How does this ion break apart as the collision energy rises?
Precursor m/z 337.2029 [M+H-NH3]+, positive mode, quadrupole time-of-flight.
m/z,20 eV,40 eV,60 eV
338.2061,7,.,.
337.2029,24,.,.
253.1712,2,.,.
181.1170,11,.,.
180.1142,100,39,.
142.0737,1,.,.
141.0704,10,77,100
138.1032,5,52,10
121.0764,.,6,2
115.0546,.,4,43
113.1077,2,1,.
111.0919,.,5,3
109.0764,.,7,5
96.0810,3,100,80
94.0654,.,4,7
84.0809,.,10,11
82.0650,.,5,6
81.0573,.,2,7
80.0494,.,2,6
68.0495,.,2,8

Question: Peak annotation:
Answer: 141.0704 C11H9+, 138.1032 C7H12N3+, 115.0546 C9H7+, 84.0809 C5H10N+
Question: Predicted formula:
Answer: C20H27N5O
Question: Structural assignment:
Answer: CN(C)C(=O)c1ccccc1CN1CCCC1c1ccc(N(C)C)nn1
